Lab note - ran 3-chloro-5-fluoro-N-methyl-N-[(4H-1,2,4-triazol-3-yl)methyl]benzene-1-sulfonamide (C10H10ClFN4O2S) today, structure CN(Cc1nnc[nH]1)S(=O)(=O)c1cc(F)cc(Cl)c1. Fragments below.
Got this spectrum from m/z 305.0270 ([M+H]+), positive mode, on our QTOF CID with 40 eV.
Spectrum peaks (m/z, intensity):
strong (>30%): 82.041 83.048 128.991 [C6H3ClF+] 192.953 [C6H3ClFO2S+]
medium (5-30%): 111.067 [C4H7N4+] 156.997 175.055
weak (<5%): 235.995 [C8H8ClFNO2S+]
Ion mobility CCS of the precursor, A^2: 168.7
